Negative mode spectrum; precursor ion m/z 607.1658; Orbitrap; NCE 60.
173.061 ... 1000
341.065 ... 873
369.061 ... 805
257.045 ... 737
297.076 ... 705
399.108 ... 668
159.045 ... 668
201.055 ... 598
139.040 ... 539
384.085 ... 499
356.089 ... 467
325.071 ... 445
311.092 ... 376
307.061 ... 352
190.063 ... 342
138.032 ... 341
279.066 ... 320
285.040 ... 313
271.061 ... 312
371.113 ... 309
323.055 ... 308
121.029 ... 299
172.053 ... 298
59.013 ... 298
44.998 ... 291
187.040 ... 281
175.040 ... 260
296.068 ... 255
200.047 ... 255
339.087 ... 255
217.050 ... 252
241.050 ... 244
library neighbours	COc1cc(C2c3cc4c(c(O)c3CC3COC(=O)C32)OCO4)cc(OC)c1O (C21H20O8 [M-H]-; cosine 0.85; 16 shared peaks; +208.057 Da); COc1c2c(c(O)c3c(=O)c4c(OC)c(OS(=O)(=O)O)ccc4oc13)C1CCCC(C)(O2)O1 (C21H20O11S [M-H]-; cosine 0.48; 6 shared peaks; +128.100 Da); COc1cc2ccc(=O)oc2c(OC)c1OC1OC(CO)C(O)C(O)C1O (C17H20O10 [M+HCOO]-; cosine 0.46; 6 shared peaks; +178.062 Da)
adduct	[M+HCOO]-
formula	C27H30O13
fragments	369.061 C19H13O8-, 341.065 C18H13O7-, 173.061 C11H9O2-
np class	Shikimates and Phenylpropanoids > Lignans > Arylnaphthalene and aryltetralin lignans
smiles	COc1cc(C2c3cc4c(c(OC5OC(CO)C(O)C(O)C5O)c3CC3COC(=O)C32)OCO4)cc(OC)c1O
name	alpha-peltatin-beta-D-glucoside
reported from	Podophyllum peltatum
